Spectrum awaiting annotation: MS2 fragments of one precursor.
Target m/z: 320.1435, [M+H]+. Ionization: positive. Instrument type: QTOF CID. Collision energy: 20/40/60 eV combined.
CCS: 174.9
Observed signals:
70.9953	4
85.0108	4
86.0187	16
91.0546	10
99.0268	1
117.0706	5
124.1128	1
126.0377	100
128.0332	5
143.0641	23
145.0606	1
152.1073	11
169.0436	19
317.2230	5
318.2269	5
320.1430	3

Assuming [M+H]+, what neutral mass results? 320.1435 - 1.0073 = 319.1362 Da.
Formula: C16H21N3O2S, +2.4 ppm, RDBE 8 (one of 43 candidates at 10 ppm).
Assigned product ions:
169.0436 C7H9N2OS+, loss of C9H13NO
152.1073 C9H14NO+, loss of C7H8N2OS
143.0641 C6H11N2S+, loss of C10H11NO2
126.0377 C6H8NS+, loss of C10H14N2O2
117.0706 C9H9+, loss of C7H13N3O2S
91.0546 C7H7+, loss of C9H15N3O2S; benzyl/tropylium
Product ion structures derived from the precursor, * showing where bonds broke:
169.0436 *C(=O)NCc1nc(C)c(C)s1
152.1073 *NC(CO)Cc1ccccc1
143.0641 *NCc1nc(C)c(C)s1
126.0377 *Cc1nc(C)c(C)s1
Identified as 3-[(4,5-dimethyl-1,3-thiazol-2-yl)methyl]-1-(1-hydroxy-3-phenylpropan-2-yl)urea (C16H21N3O2S); SMILES: Cc1nc(CNC(=O)NC(CO)Cc2ccccc2)sc1C
